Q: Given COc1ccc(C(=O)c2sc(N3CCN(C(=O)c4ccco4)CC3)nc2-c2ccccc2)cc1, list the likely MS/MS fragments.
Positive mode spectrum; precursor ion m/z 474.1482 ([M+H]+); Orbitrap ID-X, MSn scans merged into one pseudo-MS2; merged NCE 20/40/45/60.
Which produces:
(51.023 0.13) [C4H3+]; (77.038 0.26) [C6H5+]
(92.026 0.28) [C6H4O+]; (95.012 0.28) [C5H3O2+]
(95.049 0.24) [C6H7O+]; (105.045 0.12) [C6H5N2+]
(135.044 1.00) [C8H7O2+]; (474.147 0.19) [C26H24N3O4S+]
